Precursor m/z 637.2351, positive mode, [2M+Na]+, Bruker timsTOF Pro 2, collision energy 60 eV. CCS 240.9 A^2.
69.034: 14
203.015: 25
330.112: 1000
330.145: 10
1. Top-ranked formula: C16H18FNO4
2. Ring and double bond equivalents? 8
3. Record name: 2-ethyl-2-{[(7-fluoro-1-benzofuran-2-yl)formamido]methyl}butanoic acid
4. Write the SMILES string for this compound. CCC(CC)(CNC(=O)c1cc2cccc(F)c2o1)C(=O)O
